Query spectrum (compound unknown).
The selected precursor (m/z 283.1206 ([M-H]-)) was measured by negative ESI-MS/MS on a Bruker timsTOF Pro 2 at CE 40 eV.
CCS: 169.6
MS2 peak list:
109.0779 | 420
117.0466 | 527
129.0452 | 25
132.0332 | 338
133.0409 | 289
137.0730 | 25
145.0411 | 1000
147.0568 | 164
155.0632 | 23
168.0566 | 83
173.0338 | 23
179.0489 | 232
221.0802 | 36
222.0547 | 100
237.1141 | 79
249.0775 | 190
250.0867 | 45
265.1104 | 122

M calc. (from [M-H]-): 283.1206 + 1.0073 = 284.1279 Da
The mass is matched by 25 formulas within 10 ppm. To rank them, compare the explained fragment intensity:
C15H16N4O2 +1.9 ppm, 93%
C8H13FN10O +7.4 ppm, 92%
C13H21N2O3P -3.9 ppm, 90%
Assigning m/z 237.1141 as C14H13N4- works for C15H16N4O2; the same peak has no subformula in C8H13FN10O.
The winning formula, C15H16N4O2, shows a +1.9 ppm deviation and RDBE 10.
The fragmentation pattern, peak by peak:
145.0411 C8H5N2O-, loss of C7H10N2O
133.0409 C7H5N2O-, loss of C8H10N2O
132.0332 C7H4N2O-, loss of C8H11N2O
117.0466 C7H5N2-, loss of C8H10N2O2
109.0779 C6H9N2-, loss of C9H6N2O2
Proposed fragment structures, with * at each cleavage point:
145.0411 *N1CC(=O)Nc2ccccc21
109.0779 *c1cc(C(C)C)[nH]n1
Output: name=4-[5-(propan-2-yl)-1H-pyrazole-3-carbonyl]-1,2,3,4-tetrahydroquinoxalin-2-one; formula=C15H16N4O2; smiles=CC(C)c1cc(C(=O)N2CC(=O)Nc3ccccc32)n[nH]1
